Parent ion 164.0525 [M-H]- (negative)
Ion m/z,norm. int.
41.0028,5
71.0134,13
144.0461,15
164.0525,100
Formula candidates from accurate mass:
C6H9F2NO2 (-2.2 ppm), C9H8FNO (+4.8 ppm)
Predicted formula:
C6H9F2NO2
Precursor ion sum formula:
C6H8F2NO2-
Main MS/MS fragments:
144.0461 C6H7FNO2-, 71.0134 C3H3O2-, 41.0028 C2HO-
Which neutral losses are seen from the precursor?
FH (hydrogen fluoride) to 144.0461
Report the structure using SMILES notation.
O=C(O)C1CN(CC(F)F)C1
MS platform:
Orbitrap ID-X
CE:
NCE 20%
